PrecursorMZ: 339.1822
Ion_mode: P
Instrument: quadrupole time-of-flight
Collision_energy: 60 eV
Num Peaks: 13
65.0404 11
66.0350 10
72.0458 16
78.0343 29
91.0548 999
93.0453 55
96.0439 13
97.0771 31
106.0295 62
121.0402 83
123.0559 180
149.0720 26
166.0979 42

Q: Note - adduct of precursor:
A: [M+H]+
Q: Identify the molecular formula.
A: C19H22N4O2
Q: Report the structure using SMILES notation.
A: CN(C)C(=O)c1ccc(NC2CC(=O)N(Cc3ccccc3)C2)nc1
